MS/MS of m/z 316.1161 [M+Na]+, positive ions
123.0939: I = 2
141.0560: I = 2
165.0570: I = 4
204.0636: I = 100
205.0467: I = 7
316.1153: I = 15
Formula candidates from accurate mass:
C15H19NO5 (+1.9 ppm), C13H21F2NO2S (+2.6 ppm), C9H20N5O4P (+5.4 ppm); 22 CHNOPSFCl formulas within 10 ppm
Empirical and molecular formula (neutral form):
C15H19NO5
Q: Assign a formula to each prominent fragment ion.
204.0636 C9H11NNaO3+
Output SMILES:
COc1ccc(C(=O)NC(C)(C(=O)O)C2CC2)c(OC)c1
Which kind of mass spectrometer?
Bruker timsTOF Pro 2
CE:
20 eV
CCS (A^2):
176.7
